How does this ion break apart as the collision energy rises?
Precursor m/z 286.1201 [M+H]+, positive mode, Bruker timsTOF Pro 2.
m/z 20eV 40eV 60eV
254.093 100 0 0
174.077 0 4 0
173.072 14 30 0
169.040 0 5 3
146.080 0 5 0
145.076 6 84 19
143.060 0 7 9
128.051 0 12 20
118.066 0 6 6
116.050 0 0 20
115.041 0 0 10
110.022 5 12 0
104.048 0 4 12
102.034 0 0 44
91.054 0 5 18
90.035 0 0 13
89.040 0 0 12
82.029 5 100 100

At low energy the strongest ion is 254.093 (C14H12N3O2+), but at high energy 82.029 (C4H4NO+) outgrows it.
Q: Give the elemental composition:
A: C15H15N3O3
Q: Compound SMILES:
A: O(C)CCN(C(=O)c1cc(C)no1)c1ccc(C#N)cc1
Q: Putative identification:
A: N-(4-cyanophenyl)-N-(2-methoxyethyl)-3-methyl-1,2-oxazole-5-carboxamide
